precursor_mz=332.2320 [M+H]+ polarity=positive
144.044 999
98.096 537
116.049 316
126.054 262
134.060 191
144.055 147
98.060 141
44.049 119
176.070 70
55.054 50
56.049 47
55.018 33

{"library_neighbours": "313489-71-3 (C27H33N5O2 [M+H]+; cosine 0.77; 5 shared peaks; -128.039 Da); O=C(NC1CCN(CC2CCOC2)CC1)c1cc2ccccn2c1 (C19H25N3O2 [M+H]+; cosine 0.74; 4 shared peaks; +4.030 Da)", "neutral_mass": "331.2260", "formula": "C19H29N3O2", "instrument": "Orbitrap ID-X", "collision_energy": "60% (normalized)"}
